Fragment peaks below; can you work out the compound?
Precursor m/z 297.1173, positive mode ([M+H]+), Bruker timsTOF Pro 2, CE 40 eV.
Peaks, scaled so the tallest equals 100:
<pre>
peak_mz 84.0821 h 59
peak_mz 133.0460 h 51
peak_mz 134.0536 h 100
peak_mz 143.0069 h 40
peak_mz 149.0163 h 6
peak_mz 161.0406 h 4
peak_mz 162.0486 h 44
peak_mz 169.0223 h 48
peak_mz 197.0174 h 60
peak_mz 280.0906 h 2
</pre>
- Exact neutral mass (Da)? 296.1092
- Top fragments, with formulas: 197.0174 C10H7ClFO+, 134.0536 C9H7F+, 84.0821 C5H10N+
- m/z 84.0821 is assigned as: C5H10N+
- Proposed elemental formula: C15H18ClFN2O
- 2D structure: C1CC(N)CN(C(=O)C2CC2c2c(F)cccc2Cl)C1
